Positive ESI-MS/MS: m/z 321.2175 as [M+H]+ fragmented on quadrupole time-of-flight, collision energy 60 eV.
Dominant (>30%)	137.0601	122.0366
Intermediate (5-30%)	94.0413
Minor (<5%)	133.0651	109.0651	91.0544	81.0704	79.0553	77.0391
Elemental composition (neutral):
C18H28N2O3
Structure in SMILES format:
COc1ccc(CNCC2CN(C)CCO2)cc1OCC1CC1
